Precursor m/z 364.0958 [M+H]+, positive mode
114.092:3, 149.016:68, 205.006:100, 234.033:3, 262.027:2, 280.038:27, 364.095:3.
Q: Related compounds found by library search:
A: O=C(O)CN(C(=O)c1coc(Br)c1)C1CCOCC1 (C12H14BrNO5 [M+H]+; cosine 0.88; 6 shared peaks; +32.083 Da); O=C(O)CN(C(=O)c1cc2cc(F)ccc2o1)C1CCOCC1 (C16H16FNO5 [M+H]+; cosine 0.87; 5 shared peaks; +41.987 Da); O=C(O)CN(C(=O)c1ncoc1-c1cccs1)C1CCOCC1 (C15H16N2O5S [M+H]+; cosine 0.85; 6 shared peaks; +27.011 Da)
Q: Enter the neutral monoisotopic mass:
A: 363.0874
Q: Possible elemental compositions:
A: C18H18ClNO5 (+3.2 ppm), C11H18ClF4N5S (-6.2 ppm), C11H21Cl2F2N5S (+6.2 ppm); 110 CHNOPSFCl formulas within 10 ppm
Q: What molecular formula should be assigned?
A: C18H18ClNO5
Q: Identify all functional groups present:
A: carboxylic acid, amide, benzene ring, furan, aryl chloride
Q: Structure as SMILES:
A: O=C(O)CN(C(=O)c1ccc(-c2ccccc2Cl)o1)C1CCOCC1
Q: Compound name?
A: 2-{1-[5-(2-chlorophenyl)furan-2-yl]-N-(oxan-4-yl)formamido}acetic acid
Q: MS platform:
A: Bruker timsTOF Pro 2
Q: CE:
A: stepped 20/40/60 eV
Q: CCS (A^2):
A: 180.9
